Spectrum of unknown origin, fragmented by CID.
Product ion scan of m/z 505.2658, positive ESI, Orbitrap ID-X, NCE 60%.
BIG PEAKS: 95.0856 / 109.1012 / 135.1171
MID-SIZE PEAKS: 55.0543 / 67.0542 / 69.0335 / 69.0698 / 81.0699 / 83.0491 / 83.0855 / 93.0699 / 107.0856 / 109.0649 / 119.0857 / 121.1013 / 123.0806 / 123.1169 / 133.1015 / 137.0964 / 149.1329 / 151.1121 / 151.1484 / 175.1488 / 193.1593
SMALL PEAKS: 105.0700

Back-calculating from [M+H]+, 505.2658 - 1.0073 yields a neutral mass of 504.2585 Da.
5 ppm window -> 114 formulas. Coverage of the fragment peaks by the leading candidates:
C25H36N4O7 +0.2 ppm, 100%
C25H44O6S2 +1.2 ppm, 100%
C24H40O11 +2.9 ppm, 100%
Candidate C24H40O11 preferred (+2.9 ppm, RDBE 5); candidates such as C25H36N4O7 achieve the same coverage only with more heteroatom kinds.
Observed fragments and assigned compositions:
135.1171 C10H15+, loss of C14H26O11
119.0857 C9H11+, loss of C15H30O11
109.1012 C8H13+, loss of C16H28O11
107.0856 C8H11+, loss of C16H30O11
95.0856 C7H11+, loss of C17H30O11
The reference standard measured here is 2-Cyclohexen-1-one, 3,5,5-trimethyl-4-(3-((6-O-beta-D-xylopyranosyl-beta-D-glucopyranosyl)oxy)butyl)-, C24H40O11, CC1=CC(=O)CC(C)(C)C1CCC(C)OC1OC(COC2OCC(O)C(O)C2O)C(O)C(O)C1O.
Biosynthetic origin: Terpenoids / Apocarotenoids / Apocarotenoids(ε-)
Primary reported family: Celastraceae
